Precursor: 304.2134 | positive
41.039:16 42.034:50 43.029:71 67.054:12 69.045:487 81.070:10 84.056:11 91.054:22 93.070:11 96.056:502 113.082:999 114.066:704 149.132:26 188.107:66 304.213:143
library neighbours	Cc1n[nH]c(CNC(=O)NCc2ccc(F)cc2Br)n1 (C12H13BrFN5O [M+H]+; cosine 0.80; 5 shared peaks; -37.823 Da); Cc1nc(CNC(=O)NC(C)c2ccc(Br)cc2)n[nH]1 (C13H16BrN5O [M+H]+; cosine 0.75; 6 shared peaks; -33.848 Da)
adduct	[M+H]+
candidate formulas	C16H25N5O (+0.7 ppm), C16H33NS2 (+2.2 ppm), C13H26FN5O2 (-3.1 ppm), C14H30N3O2P (-4.8 ppm), C11H25F4N5 (+5.0 ppm)
formula	C16H25N5O
smiles	Cn1cnc(CNC(=O)NCC2C3CC4CC(C3)CC2C4)n1
instrument	Orbitrap ID-X, MSn scans merged into one pseudo-MS2
collision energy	NCE 15/20/30/40/60 merged
